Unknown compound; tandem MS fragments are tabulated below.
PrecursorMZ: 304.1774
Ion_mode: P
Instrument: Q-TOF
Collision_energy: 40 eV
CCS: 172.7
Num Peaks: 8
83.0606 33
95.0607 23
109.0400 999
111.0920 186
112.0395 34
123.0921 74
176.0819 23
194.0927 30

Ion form [M+H]+; neutral M computed as 304.1774 - 1.0073 = 303.1701.
Accurate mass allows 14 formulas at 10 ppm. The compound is C15H21N5O2 (+2.0 ppm, 8 rings plus double bonds).
Candidate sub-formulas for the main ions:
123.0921 C7H11N2+, loss of C8H11N3O2
112.0395 C5H6NO2+, loss of C10H16N4
111.0920 C6H11N2+, loss of C9H11N3O2
109.0400 C5H5N2O+, loss of C10H17N3O
83.0606 C4H7N2+, loss of C11H15N3O2
The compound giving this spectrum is 1-methyl-N-[(2R,3S)-2-(1,3,5-trimethyl-1H-pyrazol-4-yl)oxolan-3-yl]-1H-pyrazole-5-carboxamide, C15H21N5O2, SMILES Cc1nn(C)c(C)c1C1OCCC1NC(=O)c1ccnn1C.
